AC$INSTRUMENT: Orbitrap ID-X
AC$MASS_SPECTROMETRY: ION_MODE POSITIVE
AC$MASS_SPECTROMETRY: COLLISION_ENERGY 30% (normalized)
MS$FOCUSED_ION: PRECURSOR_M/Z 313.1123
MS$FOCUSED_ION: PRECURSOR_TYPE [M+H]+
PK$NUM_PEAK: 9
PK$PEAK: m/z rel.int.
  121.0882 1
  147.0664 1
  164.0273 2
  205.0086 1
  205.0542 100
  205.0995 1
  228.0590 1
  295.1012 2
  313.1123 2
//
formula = C16H16N4OS
smiles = COc1ccc(Sc2nccnc2-n2nc(C)cc2C)cc1
